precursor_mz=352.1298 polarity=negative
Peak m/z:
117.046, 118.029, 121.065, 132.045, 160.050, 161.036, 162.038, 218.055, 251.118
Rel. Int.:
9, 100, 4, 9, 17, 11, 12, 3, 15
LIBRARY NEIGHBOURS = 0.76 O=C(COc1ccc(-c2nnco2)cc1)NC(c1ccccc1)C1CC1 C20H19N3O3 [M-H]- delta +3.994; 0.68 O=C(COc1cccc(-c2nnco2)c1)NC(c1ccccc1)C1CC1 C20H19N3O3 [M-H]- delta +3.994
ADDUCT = [M-H]-
NEUTRAL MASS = 353.1376
FORMULA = C19H19N3O4
SMILES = COc1ccc(CCNC(=O)COc2ccc(-c3nnco3)cc2)cc1
INSTRUMENT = Bruker timsTOF Pro 2
COLLISION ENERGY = 40 eV
CCS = 185.1
